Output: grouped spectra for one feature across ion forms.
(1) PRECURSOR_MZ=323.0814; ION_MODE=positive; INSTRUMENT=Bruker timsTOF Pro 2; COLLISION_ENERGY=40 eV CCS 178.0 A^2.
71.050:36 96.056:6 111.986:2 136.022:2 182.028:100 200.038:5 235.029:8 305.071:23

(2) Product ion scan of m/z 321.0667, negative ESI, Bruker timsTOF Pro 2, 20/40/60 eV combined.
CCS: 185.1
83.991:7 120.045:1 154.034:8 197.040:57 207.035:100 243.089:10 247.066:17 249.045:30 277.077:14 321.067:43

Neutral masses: 322.0741 from 323.0814 as [M+H]+, 322.0740 from 321.0667 as [M-H]-.
Best-fit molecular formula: C13H14N4O4S
What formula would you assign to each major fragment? from the [M-H]- precursor, 277.077 C12H13N4O2S-; 249.045 C10H9N4O2S-; 247.066 C11H11N4OS-; 207.035 C8H7N4OS-; 197.040 C8H9N2O2S-
Enter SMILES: O=C(O)Cn1ccc(NC(=O)c2csc(C3CCCO3)n2)n1
